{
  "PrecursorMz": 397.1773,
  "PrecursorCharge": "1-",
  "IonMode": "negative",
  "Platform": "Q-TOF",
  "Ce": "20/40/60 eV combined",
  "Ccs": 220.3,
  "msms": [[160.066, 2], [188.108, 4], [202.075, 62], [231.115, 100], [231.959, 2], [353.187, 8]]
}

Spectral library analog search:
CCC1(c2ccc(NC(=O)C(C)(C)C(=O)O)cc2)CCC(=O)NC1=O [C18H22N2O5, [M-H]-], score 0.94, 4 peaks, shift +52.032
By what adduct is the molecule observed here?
[M-H]-
How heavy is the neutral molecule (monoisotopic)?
398.1842
Q: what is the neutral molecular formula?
C22H26N2O5
Which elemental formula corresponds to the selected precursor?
C22H25N2O5-
Calc. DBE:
11
Annotated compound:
2-{[4-(3-ethyl-2,6-dioxopiperidin-3-yl)phenyl]carbamoyl}spiro[3.3]heptane-2-carboxylic acid
Elucidated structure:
CCC1(c2ccc(NC(=O)C3(C(=O)O)CC4(CCC4)C3)cc2)CCC(=O)NC1=O
